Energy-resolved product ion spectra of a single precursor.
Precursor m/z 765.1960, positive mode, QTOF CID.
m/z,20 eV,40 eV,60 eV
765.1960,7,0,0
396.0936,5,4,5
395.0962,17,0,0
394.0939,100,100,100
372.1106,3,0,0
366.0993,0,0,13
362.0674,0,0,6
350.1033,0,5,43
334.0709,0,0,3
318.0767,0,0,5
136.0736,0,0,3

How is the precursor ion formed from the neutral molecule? [2M+Na]+. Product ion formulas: 394.0939 C16H21NNaO7S+, 366.0993 C15H21NNaO6S+, 350.1033 C15H21NNaO5S+. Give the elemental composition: C16H21NO7S. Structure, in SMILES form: COCC1(C(=O)O)CCCN1S(=O)(=O)c1cccc2c1OCCCO2.
